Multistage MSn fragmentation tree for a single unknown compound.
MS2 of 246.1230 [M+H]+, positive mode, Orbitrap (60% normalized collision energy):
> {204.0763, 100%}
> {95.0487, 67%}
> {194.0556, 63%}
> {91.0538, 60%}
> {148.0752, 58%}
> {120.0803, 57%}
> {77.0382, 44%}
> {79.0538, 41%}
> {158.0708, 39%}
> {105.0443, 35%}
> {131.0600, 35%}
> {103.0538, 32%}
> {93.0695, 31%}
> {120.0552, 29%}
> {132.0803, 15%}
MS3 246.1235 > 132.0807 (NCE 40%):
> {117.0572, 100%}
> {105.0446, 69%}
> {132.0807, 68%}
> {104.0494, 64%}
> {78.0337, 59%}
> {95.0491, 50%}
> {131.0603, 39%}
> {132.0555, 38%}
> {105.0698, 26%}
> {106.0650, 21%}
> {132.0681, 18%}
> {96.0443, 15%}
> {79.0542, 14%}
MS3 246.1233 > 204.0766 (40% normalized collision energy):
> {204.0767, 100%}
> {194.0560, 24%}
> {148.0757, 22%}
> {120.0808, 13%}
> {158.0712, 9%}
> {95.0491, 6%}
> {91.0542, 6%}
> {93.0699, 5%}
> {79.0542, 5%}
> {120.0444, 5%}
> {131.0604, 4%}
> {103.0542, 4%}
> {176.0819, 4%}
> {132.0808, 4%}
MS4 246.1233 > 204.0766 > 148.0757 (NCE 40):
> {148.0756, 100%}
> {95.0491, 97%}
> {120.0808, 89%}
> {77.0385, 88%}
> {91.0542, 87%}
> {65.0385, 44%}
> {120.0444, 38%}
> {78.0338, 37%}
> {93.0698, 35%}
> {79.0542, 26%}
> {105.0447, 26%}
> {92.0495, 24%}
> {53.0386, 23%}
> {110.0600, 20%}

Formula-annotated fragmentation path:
C13H16N3O2+ -(C3H6)-> C10H10N3O2+ -(CN2O)-> C9H10NO+
Based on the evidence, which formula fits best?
C13H15N3O2
Canonical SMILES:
CC(C)n1ncc2c(C(=O)O)cc(C3CC3)nc21
